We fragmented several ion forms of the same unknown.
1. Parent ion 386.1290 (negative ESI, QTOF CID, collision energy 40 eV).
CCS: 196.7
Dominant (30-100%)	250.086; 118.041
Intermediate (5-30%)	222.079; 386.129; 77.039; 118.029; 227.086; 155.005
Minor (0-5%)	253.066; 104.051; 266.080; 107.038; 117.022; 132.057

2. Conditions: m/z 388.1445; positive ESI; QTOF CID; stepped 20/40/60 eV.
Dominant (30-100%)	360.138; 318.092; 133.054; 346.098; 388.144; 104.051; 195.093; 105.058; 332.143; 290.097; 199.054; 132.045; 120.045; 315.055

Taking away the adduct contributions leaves 387.1363 from 386.1290 as [M-H]-; 387.1372 from 388.1445 as [M+H]+.
Predicted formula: C18H21N5O3S
Major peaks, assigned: from the [M-H]- precursor, 253.066 C11H13N2O3S-; 118.041 C6H4N3-; 118.029 C7H4NO-; 104.051 C7H6N-; 77.039 C6H5-
SMILES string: c1ccc2nnn(CC(=O)Nc3ccc(S(=O)(=O)N(C)C(C)C)cc3)c2c1
